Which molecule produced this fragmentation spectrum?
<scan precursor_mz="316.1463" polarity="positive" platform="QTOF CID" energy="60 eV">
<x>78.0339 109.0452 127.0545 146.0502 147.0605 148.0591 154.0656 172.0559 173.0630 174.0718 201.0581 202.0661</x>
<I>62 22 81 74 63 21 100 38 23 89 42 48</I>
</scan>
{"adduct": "[M+H]+", "formula": "C17H18FN3O2", "smiles": "O=C(NCc1cccnc1Oc1cccc(F)c1)N1CCCC1"}
